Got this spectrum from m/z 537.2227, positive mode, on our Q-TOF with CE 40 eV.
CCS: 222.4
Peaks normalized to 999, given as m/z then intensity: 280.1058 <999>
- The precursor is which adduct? [2M+Na]+
- exact_mass_neutral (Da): 257.1164
- Candidate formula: C14H15N3O2
- Which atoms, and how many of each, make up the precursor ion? C28H30N6NaO4+
